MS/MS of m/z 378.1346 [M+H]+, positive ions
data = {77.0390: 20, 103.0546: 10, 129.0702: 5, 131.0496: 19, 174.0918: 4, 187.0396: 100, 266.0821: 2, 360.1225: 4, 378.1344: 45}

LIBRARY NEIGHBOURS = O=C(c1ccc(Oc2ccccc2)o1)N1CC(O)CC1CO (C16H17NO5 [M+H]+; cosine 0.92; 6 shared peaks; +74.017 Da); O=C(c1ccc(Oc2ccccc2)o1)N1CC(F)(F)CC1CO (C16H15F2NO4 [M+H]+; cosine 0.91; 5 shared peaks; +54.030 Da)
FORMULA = C22H19NO5
FRAGMENTS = 360.1225 C22H18NO4+, 187.0396 C11H7O3+, 174.0918 C11H12NO+, 131.0496 C9H7O+, 129.0702 C10H9+, 103.0546 C8H7+, 77.0390 C6H5+
DIAGNOSTIC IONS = 77.0390 = phenyl
SMILES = c1cccc(Oc2ccc(C(=O)N3CC(C(=O)O)C(c4ccccc4)C3)o2)c1
NAME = (3S,4R)-1-(5-phenoxyfuran-2-carbonyl)-4-phenylpyrrolidine-3-carboxylic acid
INSTRUMENT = Bruker timsTOF Pro 2
COLLISION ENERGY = stepped 20/40/60 eV
CCS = 194.4
